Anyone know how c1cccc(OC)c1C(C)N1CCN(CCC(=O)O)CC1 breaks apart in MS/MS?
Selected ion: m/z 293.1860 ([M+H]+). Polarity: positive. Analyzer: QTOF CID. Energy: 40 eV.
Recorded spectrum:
+++ (> 30 %): m/z 105.070; 135.081
++ (5–30 %): m/z 77.039; 79.054; 99.092; 103.055; 120.057
+ (≤ 5 %): m/z 159.114
CCS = 169.3
